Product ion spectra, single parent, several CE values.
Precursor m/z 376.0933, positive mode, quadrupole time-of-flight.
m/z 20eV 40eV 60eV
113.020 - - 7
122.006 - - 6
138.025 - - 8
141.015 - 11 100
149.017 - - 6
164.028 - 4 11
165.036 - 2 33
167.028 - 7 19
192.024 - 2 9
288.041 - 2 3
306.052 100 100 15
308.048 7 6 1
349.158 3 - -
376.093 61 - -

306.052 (C14H10F2N3OS+) rules the low-energy spectrum, and 141.015 (C7H3F2O+) rules the high-energy one.
1. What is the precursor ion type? [M+H]+
2. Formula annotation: C18H15F2N3O2S
3. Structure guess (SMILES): CCCC(=O)Nc1nc2ccc(NC(=O)c3c(F)cccc3F)cc2s1
4. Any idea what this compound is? N-(2-butanamido-1,3-benzothiazol-6-yl)-2,6-difluorobenzamide
